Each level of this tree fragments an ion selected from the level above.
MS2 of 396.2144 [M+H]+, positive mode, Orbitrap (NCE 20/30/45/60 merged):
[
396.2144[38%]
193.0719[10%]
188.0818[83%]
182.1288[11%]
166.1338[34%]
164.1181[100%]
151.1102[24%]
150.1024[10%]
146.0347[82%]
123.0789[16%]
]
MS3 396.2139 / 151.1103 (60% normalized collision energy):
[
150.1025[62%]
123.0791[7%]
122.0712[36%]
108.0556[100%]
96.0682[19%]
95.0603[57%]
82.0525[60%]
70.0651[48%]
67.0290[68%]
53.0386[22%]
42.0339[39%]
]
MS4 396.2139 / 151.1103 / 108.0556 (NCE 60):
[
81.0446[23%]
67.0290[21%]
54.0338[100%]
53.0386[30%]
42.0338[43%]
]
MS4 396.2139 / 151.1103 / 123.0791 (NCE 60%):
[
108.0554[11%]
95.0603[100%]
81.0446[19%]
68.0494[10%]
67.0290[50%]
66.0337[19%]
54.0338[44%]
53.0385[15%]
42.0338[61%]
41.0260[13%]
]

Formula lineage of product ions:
C20H26N7O2+, minus C12H13N4O2 gives C8H13N3+, minus C3H7 gives C5H6N3+
C20H26N7O2+, minus C12H13N4O2 gives C8H13N3+, minus C2H4 gives C6H9N3+
FORMULA: C20H25N7O2
SMILES: Cc1cc(N2CCCC(NC(=O)c3cnc4c(cnn4C(C)C)c3)C2=O)n(C)n1
